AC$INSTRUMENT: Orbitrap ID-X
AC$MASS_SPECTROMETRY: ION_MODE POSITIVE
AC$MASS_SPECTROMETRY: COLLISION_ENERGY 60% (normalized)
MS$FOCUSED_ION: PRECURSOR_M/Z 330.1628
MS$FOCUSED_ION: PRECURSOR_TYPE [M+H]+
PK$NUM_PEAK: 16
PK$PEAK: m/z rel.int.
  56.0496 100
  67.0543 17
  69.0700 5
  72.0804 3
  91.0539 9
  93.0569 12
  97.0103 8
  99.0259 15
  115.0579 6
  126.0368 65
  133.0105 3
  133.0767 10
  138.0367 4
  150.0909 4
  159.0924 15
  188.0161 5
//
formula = C18H23N3OS
smiles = Cc1nc2ccccc2n1C1CN(C(=O)CSC2CCCC2)C1
